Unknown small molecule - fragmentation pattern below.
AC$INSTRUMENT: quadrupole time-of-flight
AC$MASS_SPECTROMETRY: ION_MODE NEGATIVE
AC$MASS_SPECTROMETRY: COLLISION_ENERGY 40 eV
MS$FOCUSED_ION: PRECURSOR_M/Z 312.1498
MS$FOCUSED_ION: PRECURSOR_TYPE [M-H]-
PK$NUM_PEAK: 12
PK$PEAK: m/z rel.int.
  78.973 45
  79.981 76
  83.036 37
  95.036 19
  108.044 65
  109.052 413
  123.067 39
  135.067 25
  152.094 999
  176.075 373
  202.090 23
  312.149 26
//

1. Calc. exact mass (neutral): 313.1572
2. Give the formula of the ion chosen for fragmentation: C13H22N5O2S-
3. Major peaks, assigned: 176.075 C7H14NO2S-, 152.094 C6H10N5-, 109.052 C4H5N4-
4. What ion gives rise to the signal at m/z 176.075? C7H14NO2S-
5. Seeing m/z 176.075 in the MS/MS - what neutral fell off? C6H8N4
6. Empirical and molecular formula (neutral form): C13H23N5O2S
7. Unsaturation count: 5
8. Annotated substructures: sulfonamide; piperazine
9. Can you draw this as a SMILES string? [nH]1cnc(N2CCN(S(=O)(=O)CC3CCCCC3)CC2)n1
